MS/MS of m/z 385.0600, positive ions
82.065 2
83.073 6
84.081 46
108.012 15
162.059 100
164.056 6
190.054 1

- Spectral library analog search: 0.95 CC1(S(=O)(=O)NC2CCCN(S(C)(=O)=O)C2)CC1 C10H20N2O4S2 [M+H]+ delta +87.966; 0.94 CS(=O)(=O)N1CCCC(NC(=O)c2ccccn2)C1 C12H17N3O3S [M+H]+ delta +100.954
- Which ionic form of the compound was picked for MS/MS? [M+H]+
- Formulas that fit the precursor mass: C14H16ClF3N2O3S (+1.3 ppm), C18H19ClFO2PS (+2.9 ppm), C10H12ClF3N8OS (+8.3 ppm); 213 CHNOPSFCl formulas within 10 ppm
- Molecular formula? C14H16ClF3N2O3S
- SMILES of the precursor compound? CS(=O)(=O)N1CCCC(C(=O)Nc2ccc(Cl)c(C(F)(F)F)c2)C1
- Proposed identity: N-[4-chloro-3-(trifluoromethyl)phenyl]-1-methanesulfonylpiperidine-3-carboxamide
- Instrument: Bruker timsTOF Pro 2
- Collision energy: 40 eV
- Collision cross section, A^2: 181.8
